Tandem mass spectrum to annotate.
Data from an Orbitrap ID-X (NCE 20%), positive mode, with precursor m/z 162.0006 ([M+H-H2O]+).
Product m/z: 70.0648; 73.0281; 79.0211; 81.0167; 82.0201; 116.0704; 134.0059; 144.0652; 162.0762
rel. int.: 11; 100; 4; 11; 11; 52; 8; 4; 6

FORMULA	C8H5NO2S
SMILES	n1cccc2scc(C(=O)O)c12
NAME	thieno[3,2-b]pyridine-3-carboxylic acid
